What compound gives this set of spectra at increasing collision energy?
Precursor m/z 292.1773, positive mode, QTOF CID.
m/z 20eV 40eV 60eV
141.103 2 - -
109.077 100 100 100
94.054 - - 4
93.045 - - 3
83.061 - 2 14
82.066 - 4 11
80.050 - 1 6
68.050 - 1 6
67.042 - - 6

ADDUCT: [M+H]+
FRAGMENTS: 109.077 C6H9N2+, 83.061 C4H7N2+, 82.066 C5H8N+
FORMULA: C14H21N5O2
SMILES: CC(NC(=O)N1CC(=O)N(CC2CC2)C1)c1ccn(C)n1
